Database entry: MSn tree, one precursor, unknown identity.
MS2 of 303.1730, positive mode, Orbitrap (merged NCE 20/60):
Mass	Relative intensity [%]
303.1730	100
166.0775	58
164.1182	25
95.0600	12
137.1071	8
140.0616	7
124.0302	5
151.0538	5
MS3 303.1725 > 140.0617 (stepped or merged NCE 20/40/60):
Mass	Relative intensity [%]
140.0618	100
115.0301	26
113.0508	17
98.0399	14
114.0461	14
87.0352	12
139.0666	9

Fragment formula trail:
C15H20FN6+ -(C9H13N3)-> C6H7FN3+
{"adduct": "[M+H]+", "formula": "C15H19FN6", "smiles": "CC(C)c1nccc(N2CCN(c3ncc(F)cn3)CC2)n1"}
